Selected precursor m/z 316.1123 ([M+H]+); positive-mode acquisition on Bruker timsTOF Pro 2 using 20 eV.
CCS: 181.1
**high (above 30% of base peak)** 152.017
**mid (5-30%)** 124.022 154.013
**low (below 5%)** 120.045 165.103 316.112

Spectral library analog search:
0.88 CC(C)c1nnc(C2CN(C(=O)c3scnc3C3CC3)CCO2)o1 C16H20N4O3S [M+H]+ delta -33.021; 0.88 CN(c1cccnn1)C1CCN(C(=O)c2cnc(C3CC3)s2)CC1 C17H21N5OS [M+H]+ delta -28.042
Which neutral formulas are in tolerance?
C11H20F3N3S2 (-0.2 ppm), C16H17N3O2S (+2.8 ppm), C8H21N5O4S2 (+4.8 ppm), C16H14FN3O3 (+9.9 ppm); 49 CHNOPSFCl formulas within 10 ppm
Molecular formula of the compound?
C16H17N3O2S
Identify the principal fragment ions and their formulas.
152.017 C7H6NOS+; 124.022 C6H6NS+
Please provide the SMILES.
CN(C)C(=O)c1ccc(NC(=O)CSc2ccccn2)cc1
